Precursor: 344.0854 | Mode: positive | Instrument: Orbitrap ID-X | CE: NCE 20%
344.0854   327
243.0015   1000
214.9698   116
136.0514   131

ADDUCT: [M+H]+
NEUTRAL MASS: 343.0783
FORMULA: C15H22BrNO3
GROUPS: methoxy, secondary amine, benzene ring, aryl bromide
SMILES: CCOc1c(CNCC2CCCO2)cc(Br)cc1OC
